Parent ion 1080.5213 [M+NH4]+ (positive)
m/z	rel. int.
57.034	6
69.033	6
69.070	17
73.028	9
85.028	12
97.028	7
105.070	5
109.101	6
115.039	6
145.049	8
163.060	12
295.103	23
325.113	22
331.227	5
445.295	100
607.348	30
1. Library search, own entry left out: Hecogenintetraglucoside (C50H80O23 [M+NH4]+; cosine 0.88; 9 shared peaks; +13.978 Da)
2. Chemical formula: C50H78O24
3. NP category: Terpenoids; Steroids
4. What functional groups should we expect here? ketone, alcohol, glycoside, steroid-type tetracycle
5. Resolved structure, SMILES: CC1CCC2(OC1)OC1CC3C4CCC5CC(OC6OC(CO)C(OC7OC(CO)C(O)C(OC8OCC(O)C(O)C8O)C7OC7OC(CO)C(O)C(O)C7O)C(O)C6O)C(O)CC5(C)C4=CC(=O)C3(C)C1C2C
6. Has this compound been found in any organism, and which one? Hosta sieboldii, Hosta longipes
7. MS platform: Orbitrap ID-X, MSn scans merged into one pseudo-MS2
8. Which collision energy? stepped or merged NCE 15/20/40/60
